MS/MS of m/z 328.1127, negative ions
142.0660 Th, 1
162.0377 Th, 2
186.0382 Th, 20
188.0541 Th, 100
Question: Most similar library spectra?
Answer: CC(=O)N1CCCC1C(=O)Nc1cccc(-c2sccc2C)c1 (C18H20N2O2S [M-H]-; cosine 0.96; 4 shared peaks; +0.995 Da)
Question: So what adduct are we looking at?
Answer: [M-H]-
Question: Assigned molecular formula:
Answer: C17H19N3O2S
Question: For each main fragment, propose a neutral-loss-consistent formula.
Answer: 188.0541 C11H10NS-, 186.0382 C11H8NS-
Question: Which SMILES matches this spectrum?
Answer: Cc1ccsc1-c1cccc(NC(=O)C2CCCN2C(N)=O)c1
Question: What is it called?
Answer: (2S)-N2-[3-(3-methylthiophen-2-yl)phenyl]pyrrolidine-1,2-dicarboxamide
Question: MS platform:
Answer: Bruker timsTOF Pro 2
Question: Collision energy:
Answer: 60 eV
Question: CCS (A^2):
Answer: 184.3
